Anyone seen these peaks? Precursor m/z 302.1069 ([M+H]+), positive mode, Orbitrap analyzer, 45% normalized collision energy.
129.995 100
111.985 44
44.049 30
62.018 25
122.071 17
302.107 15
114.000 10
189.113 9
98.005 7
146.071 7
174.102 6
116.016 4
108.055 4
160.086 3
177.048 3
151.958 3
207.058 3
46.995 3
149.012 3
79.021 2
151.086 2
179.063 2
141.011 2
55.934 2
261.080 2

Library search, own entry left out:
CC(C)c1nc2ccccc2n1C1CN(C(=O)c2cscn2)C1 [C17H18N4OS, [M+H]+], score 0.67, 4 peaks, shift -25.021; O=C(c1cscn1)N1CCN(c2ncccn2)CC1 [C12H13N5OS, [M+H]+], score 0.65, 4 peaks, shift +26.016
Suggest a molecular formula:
C14H15N5OS
What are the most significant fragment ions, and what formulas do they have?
189.113 C10H13N4+, 174.102 C10H12N3+, 146.071 C8H8N3+, 122.071 C6H8N3+, 114.000 C4H4NOS+, 111.985 C4H2NOS+, 108.055 C5H6N3+, 44.049 C2H6N+
2D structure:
C12CN(C(=O)c3cscn3)CC1CN(c1cnccn1)C2
